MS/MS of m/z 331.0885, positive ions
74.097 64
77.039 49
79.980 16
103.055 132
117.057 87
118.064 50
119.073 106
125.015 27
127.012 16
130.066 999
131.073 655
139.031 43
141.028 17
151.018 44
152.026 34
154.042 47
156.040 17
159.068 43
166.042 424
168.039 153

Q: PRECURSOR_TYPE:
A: [M+H]+
Q: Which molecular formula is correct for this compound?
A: C14H19ClN2O3S
Q: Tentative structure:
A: N(CC)(CC)S(=O)(=O)CC(=O)N1CCc2ccc(Cl)cc21
Q: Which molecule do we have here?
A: 2-(6-chloro-2,3-dihydro-1H-indol-1-yl)-N,N-diethyl-2-oxoethane-1-sulfonamide
Q: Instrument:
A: Bruker timsTOF Pro 2
Q: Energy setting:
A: 60 eV
Q: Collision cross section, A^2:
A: 174.6
